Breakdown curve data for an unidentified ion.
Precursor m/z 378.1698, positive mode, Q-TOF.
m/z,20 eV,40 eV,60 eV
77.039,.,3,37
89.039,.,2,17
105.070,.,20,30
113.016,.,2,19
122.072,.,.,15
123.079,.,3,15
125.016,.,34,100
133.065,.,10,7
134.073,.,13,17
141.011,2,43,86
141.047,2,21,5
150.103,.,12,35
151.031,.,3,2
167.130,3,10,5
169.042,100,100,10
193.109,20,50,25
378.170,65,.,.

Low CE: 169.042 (C9H10ClO+) most intense. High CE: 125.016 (C7H6Cl+) most intense.
1. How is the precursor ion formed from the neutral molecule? [M+H]+
2. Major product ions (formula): 193.109 C9H13N4O+, 169.042 C9H10ClO+, 150.103 C8H12N3+, 141.047 C8H10Cl+, 141.011 C7H6ClO+, 133.065 C9H9O+, 125.016 C7H6Cl+, 123.079 C8H11O+
3. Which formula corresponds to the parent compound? C18H24ClN5O2
4. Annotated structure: CCOc1cc(Cl)ccc1CNC(=O)N1CCC(c2nncn2C)CC1
